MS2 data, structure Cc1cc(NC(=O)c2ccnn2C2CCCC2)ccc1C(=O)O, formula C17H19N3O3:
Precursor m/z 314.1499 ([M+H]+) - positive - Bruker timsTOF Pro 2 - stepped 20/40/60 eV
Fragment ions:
95.0248	82	C4H3N2O+
106.0660	14	C7H8N+
134.0612	100	C8H8NO+
228.0775	3	C12H10N3O2+
246.0879	47	C12H12N3O3+
